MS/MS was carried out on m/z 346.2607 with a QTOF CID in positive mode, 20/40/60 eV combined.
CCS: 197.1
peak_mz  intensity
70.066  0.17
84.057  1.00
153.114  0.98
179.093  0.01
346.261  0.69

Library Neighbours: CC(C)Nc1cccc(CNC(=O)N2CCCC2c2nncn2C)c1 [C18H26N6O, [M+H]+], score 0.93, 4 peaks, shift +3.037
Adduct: [M+H]+
Neutral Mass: 345.2529
Candidate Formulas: C19H31N5O (+1.6 ppm), C16H32FN5O2 (-1.7 ppm), C19H39NS2 (+3.0 ppm), C18H35NO5 (+5.5 ppm), C19H36FNOS (+9.4 ppm); 9 CHNOPSFCl formulas within 10 ppm
Formula: C19H31N5O
Precursor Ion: C19H32N5O+
Groups: urea; pyrrolidine
Smiles: Cn1cnnc1C1CCCN1C(=O)NC1CCC2(CCCCC2)CC1
